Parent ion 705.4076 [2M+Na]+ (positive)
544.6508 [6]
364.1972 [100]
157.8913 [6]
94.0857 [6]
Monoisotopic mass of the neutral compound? 341.2103. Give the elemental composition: C20H27N3O2. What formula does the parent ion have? C40H54N6NaO4+. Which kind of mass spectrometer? Bruker timsTOF Pro 2. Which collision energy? 40 eV. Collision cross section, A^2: 270.9.
